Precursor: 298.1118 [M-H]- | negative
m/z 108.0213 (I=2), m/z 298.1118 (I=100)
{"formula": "C14H21NO4S", "smiles": "CCOc1ccc(S(=O)(=O)NC(=O)CC(C)(C)C)cc1", "instrument": "Orbitrap ID-X", "collision_energy": "20% (normalized)"}
